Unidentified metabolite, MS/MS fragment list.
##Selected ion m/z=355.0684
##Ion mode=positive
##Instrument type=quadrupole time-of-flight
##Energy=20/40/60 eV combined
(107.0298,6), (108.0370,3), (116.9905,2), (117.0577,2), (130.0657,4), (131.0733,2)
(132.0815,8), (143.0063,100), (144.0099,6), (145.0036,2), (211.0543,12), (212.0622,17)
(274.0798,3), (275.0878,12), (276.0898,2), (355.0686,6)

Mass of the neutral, [M+H]+ basis: 355.0684 - 1.0073 = 354.0611 Da
Of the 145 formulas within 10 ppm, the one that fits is C16H16ClFN2O2S (+1.7 ppm, RDBE 9).
The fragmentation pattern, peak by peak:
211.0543 C9H11N2O2S+, loss of C7H6ClF
143.0063 C7H5ClF+, loss of C9H12N2O2S
107.0298 C7H4F+, loss of C9H13ClN2O2S
Compound: NS(=O)(=O)c1ccc2c(c1)N(Cc1ccc(Cl)c(F)c1)CCC2; Formula: C16H16ClFN2O2S
